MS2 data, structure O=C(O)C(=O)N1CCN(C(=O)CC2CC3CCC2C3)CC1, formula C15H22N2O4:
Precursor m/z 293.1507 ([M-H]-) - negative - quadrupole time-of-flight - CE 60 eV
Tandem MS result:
INTENSE (> 30 %):
135.0811 [C9H11O-],166.1233 [C10H16NO-]
MODERATE (5–30 %):
81.0338 [C5H5O-],83.0603 [C4H7N2-],151.1127 [C10H15O-],152.1086 [C9H14NO-],178.1235 [C11H16NO-],195.1502 [C11H19N2O-]
FAINT (≤ 5 %):
219.1512 [C13H19N2O-]
